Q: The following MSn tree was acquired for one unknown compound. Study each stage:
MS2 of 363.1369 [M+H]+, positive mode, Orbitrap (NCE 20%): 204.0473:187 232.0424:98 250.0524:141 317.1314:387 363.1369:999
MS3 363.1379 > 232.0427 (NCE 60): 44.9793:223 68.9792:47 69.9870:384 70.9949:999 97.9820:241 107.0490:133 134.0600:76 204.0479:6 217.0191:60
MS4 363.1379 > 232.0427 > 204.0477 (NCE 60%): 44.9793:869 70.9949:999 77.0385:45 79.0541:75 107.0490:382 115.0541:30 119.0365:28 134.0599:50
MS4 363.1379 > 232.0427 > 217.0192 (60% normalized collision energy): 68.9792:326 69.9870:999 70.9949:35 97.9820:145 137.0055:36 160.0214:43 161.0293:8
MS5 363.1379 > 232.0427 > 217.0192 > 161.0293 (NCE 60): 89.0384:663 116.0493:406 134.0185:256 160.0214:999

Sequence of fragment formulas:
C18H23N2O4S+ -(C6H13NO2)-> C12H10NO2S+ -(CO)-> C11H10NOS+
C18H23N2O4S+ -(C6H13NO2)-> C12H10NO2S+ -(CH3)-> C11H7NO2S+ -(C2O2)-> C9H7NS+
Write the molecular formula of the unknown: C18H22N2O4S
Give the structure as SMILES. COc1ccccc1-c1nc(CC(=O)NC(CC(C)C)C(=O)O)cs1
